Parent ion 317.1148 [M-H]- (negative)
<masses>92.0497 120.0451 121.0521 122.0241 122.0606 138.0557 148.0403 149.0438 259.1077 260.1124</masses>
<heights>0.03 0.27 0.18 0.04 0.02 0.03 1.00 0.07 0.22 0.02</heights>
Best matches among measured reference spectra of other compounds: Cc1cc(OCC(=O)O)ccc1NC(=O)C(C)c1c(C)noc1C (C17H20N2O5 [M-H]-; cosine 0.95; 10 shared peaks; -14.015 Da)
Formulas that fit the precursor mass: C16H24ClFOS (+0.1 ppm), C22H16F2 (+0.2 ppm), C12H14F4N6 (+1.5 ppm), C16H18N2O5 (+1.6 ppm); 57 CHNOPSFCl formulas within 10 ppm
Proposed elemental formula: C16H18N2O5
What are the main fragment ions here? 259.1077 C14H15N2O3-; 148.0403 C8H6NO2-; 138.0557 C7H8NO2-; 122.0241 C6H4NO2-; 120.0451 C7H6NO-; 92.0497 C6H6N-
Structure, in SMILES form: Cc1cc(OCC(=O)O)ccc1NC(=O)Cc1c(C)noc1C
Which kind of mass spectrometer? Bruker timsTOF Pro 2
Which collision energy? 40 eV
CCS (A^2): 184.9
